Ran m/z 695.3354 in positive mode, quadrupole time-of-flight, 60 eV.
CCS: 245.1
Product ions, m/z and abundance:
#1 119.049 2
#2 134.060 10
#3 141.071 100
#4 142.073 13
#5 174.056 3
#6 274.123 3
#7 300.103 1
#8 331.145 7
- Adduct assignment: [2M+H]+
- Which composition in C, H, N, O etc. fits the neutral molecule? C21H21N3O2
- Which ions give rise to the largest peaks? 331.145 C21H19N2O2+; 141.071 C11H9+; 134.060 C8H8NO+
- In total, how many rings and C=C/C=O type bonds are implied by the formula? 13
- Tentative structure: c1cc2ccccc2cc1CNC(=O)N(C)Cc1cccc(C(N)=O)c1
- Identify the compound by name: 3-{[methyl({[(naphthalen-2-yl)methyl]carbamoyl})amino]methyl}benzamide
